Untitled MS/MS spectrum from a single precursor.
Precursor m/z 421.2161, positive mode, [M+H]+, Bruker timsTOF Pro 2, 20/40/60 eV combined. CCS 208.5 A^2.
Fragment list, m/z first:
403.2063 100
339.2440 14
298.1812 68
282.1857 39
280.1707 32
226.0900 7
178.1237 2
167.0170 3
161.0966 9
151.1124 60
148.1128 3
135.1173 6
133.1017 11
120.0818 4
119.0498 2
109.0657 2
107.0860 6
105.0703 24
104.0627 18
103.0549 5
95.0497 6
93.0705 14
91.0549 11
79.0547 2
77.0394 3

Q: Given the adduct [M+H]+, what is the neutral mass? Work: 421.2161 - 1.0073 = 420.2088 Da.
Of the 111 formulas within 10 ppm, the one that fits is C22H32N2O4S (+1.3 ppm, RDBE 8).
Proposed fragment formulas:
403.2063 C22H31N2O3S+, loss of water (H2O)
298.1812 C19H24NO2+, loss of C3H9NO2S
282.1857 C19H24NO+, loss of C3H9NO3S
280.1707 C19H22NO+, loss of C3H11NO3S
151.1124 C10H15O+, loss of C12H18N2O3S
Suggested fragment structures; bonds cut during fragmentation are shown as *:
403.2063 *C12CC3CC(C1)CC(C(=O)NCc1ccc(CS(=O)(=O)NC(C)C)cc1)(C3)C2
298.1812 *Cc1ccc(CNC(=O)C23CC4CC(CC(O)(C4)C2)C3)cc1
282.1857 *Cc1ccc(CNC(=O)C23CC4CC(CC(*)(C4)C2)C3)cc1
280.1707 *Cc1ccc(CNC(=O)C23CC4CC(CC(*)(C4)C2)C3)cc1
Verdict: 3-hydroxy-N-[(4-{[(propan-2-yl)sulfamoyl]methyl}phenyl)methyl]adamantane-1-carboxamide, formula C22H32N2O4S, SMILES c1cc(CS(=O)(=O)NC(C)C)ccc1CNC(=O)C12CC3CC(CC(O)(C3)C1)C2.
